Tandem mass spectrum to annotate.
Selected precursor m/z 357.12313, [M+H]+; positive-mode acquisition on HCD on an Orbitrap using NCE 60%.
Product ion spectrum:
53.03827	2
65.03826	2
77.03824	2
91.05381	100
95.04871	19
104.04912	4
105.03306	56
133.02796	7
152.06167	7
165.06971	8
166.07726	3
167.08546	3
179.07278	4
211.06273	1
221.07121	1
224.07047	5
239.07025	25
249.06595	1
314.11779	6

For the [M+H]+ case the neutral comes to 357.12313 - 1.0073 = 356.1159 Da.
The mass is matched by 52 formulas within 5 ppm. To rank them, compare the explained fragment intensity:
C12H14F2N8O3 +0.5 ppm, 100%
C22H16N2O3 -0.7 ppm, 100%
C17H17ClN6O +1.7 ppm, 100%
Equal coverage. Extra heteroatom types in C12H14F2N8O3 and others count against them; C22H16N2O3 stands (-0.7 ppm, RDBE 16).
With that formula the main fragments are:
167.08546 C13H11+, loss of C9H6N2O3
165.06971 C13H9+, loss of C9H8N2O3
133.02796 C8H5O2+, loss of C14H12N2O
105.03306 C7H5O+, loss of C15H12N2O2; benzoyl
95.04871 C6H7O+, loss of C16H10N2O2
91.05381 C7H7+, loss of C15H10N2O3; benzyl/tropylium
Parts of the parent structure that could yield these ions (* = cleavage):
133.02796 *C(=O)OCc1ccccc1
105.03306 *OCc1ccccc1
91.05381 *Cc1ccccc1
Spectrum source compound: O=C(OCc1ccccc1)c1cccc(-c2nnc(-c3ccccc3)o2)c1, C22H16N2O3.
